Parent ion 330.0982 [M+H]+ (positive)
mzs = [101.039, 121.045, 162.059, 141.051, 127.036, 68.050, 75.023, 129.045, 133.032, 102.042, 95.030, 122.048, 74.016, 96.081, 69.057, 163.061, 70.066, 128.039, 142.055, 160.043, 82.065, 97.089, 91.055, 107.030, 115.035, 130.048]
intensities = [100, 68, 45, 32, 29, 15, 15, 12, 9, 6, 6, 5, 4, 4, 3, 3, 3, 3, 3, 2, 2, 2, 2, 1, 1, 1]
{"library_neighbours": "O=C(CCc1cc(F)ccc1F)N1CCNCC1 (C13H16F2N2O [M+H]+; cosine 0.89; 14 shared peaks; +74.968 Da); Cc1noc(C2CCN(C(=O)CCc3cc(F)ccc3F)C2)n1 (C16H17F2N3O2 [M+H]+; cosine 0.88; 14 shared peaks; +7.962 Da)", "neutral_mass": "329.0897", "formula": "C15H17F2NO3S", "fragments": "162.059 C6H12NO2S+; 121.045 C8H6F+; 101.039 C8H5+", "diagnostic_ions": "70.066 = pyrrolinium (proline/pyrrolidine immonium)", "smiles": "O=C(CCc1cc(F)ccc1F)N1CC2CCS(=O)(=O)C2C1", "instrument": "Bruker timsTOF Pro 2", "collision_energy": "60 eV", "ccs": "170.8"}
